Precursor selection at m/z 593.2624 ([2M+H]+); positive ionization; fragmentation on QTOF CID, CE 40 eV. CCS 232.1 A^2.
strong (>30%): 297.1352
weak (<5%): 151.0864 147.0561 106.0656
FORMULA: C16H16N4O2
GROUPS: amide, benzene ring, pyridine, imidazole
SMILES: O=C(CCc1ccncc1)NCc1ccc2[nH]c(=O)[nH]c2c1
NAME: N-[(2-oxo-2,3-dihydro-1H-1,3-benzodiazol-5-yl)methyl]-3-(pyridin-4-yl)propanamide
